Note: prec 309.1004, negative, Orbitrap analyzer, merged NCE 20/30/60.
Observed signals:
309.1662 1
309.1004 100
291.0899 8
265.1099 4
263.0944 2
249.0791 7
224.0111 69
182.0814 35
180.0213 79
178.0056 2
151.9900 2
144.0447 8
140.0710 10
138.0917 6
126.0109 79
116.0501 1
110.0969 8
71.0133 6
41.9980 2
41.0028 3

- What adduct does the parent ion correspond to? [M-H]-
- Theoretical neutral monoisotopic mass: 310.1084
- What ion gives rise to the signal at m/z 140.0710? C7H10NO2-
- Identify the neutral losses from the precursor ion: H2O (water) to 291.0899
- Based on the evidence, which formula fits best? C15H19ClN2O3
- how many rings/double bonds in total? 7
- Compound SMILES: O=C(CC(NC1CCCC1)C(=O)O)Nc1cccc(Cl)c1
